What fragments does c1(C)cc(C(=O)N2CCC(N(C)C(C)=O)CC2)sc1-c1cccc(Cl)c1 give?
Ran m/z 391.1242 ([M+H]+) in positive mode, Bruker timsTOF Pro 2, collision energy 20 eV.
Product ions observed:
mz,intensity
139.124,5
141.103,5
183.113,8
234.999,100
318.073,4
349.115,4
391.125,31
CCS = 199.6
